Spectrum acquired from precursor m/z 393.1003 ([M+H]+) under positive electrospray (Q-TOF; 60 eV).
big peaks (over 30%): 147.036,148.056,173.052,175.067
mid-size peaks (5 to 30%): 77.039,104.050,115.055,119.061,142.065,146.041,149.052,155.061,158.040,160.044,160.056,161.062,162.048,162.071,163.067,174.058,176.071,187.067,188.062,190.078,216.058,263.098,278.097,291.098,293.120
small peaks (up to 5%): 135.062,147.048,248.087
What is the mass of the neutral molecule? 392.0921. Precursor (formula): C20H14FN4O4+. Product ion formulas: 162.071 C10H9FN+; 162.048 C8H5FN3+; 160.056 C10H7FN+; 148.056 C9H7FN+; 77.039 C6H5+. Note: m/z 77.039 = C6H5+. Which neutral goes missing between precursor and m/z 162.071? C10H5N3O4. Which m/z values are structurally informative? 77.039 = phenyl. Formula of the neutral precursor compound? C20H13FN4O4. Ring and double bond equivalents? 16. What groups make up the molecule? carboxylic acid, lactam, benzene ring, aryl fluoride. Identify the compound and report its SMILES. O=C1CCC2(C(=O)O)N1c1ccc(F)cc1-c1nc(=O)c(-c3ccccc3)nn12.
